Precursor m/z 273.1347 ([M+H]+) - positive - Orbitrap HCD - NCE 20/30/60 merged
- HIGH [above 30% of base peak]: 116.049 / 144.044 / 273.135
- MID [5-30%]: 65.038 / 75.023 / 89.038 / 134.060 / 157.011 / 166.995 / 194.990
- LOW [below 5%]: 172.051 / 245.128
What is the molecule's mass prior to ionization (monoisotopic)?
272.1273
Ion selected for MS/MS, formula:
C14H17N4O2+
Fragment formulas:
144.044 C9H6NO+; 116.049 C8H6N+; 89.038 C7H5+
The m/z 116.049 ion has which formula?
C8H6N+
Which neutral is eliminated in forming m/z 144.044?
C5H11N3O
Which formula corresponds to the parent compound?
C14H16N4O2
Note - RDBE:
9
What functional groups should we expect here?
amide, methoxy, benzene ring, pyrrolidine
Report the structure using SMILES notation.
COC1CCN(C(=O)c2cccc(-n3ccnn3)c2)C1
